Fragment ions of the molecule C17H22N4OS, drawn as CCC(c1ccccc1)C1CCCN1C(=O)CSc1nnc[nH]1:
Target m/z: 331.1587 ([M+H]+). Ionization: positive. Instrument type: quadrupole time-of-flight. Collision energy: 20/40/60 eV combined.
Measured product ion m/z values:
major (over 30%) at m/z 91.0544 114.0124 190.1599 331.1593.
moderate (5 to 30%) at m/z 70.0400 105.0702 117.0702 131.0860 142.0074.
minor (up to 5%) at m/z 115.0546 119.0855.
